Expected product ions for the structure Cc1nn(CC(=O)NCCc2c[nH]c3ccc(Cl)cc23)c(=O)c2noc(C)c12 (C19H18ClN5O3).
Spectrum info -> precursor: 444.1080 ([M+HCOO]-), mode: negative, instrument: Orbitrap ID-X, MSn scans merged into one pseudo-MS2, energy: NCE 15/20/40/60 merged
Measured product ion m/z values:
MINOR (≤ 5 %): 356.090 [C17H15ClN5O2-]
INTERMEDIATE (5–30 %): 41.998 [CNO-] 82.029 99.019 121.040 123.056 134.035 178.061 [C8H8N3O2-] 204.040 276.053 343.095
DOMINANT (> 30 %): 398.101 [C19H17ClN5O3-]
